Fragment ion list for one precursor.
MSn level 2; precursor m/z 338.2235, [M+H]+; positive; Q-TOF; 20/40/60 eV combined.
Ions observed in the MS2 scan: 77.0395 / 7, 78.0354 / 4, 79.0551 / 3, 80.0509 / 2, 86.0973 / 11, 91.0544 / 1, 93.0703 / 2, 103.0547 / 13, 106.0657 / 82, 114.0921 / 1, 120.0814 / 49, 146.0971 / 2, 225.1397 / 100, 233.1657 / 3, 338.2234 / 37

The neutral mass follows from [M+H]+ as 338.2235 - 1.0073 = 337.2162 Da.
Accurate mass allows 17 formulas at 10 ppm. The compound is C21H27N3O (+2.4 ppm, 10 rings plus double bonds).
Given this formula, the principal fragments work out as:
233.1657 C14H21N2O+, loss of C7H7N
225.1397 C15H17N2+, loss of C6H11NO
120.0814 C8H10N+, loss of C13H18N2O; phenylalanine immonium
106.0657 C7H8N+, loss of C14H20N2O
103.0547 C8H7+, loss of C13H21N3O
86.0973 C5H12N+, loss of C16H16N2O
78.0354 C5H4N+, loss of C16H24N2O
77.0395 C6H5+, loss of C15H23N3O; phenyl
Q: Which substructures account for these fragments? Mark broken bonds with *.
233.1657 *NC(Cc1ccccc1)C(=O)N1CCCCC1
225.1397 *C(Cc1ccccc1)NC(C)c1ccncc1
120.0814 *NC(*)Cc1ccccc1
106.0657 *C(C)c1ccncc1
Note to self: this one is c1ccccc1CC(NC(C)c1ccncc1)C(=O)N1CCCCC1, C21H27N3O.
